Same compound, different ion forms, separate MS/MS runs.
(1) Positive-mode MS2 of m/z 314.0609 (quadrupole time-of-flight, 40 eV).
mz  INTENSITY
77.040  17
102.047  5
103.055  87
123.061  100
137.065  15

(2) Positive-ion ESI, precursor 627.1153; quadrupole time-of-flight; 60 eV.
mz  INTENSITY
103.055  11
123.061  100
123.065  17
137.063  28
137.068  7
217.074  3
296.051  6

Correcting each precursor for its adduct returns 313.0536 from 314.0609 as [M+H]+; 313.0540 from 627.1153 as [2M+H]+.
Empirical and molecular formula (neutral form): C12H12FN3O4S
Assigned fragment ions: from the [2M+H]+ precursor, 123.061 C8H8F+, 103.055 C8H7+
Predicted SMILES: O=C(O)c1cn[nH]c1S(=O)(=O)NCCc1ccccc1F
